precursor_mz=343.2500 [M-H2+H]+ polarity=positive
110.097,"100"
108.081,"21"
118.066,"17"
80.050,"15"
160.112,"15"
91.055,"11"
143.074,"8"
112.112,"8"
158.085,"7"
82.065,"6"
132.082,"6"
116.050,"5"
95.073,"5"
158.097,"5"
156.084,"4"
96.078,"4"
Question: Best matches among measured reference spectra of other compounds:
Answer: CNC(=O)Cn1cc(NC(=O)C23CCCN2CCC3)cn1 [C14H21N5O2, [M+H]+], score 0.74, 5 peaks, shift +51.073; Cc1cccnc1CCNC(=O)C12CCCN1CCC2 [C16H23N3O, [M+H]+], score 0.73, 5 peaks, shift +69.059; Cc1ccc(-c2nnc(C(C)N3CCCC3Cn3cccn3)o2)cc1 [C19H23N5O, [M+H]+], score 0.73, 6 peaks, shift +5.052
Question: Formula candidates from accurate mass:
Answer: C20H32N4O (+2.2 ppm), C18H37N2O2P (-2.6 ppm), C19H36O5 (+6.1 ppm); 10 CHNOPSFCl formulas within 10 ppm
Question: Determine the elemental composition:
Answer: C20H32N4O
Question: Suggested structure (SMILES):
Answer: CCN1CCC(N(C)C(=O)NCc2ccccc2N2CCCC2)CC1
Question: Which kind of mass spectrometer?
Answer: Bruker timsTOF Pro 2
Question: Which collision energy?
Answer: 60 eV
Question: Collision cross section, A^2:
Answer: 178.2
